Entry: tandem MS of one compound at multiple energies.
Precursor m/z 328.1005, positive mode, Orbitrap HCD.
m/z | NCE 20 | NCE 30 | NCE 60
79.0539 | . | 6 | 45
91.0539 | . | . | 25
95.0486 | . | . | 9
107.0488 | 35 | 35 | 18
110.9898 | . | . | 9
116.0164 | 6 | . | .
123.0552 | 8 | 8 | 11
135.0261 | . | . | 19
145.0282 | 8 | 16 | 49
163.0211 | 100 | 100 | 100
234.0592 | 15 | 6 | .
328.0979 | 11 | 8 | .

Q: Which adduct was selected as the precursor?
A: [M+H]+
Q: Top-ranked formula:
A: C18H17NO3S
Q: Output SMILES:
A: CC(Oc1ccccc1)C(=O)NCc1ccc(-c2ccsc2)o1
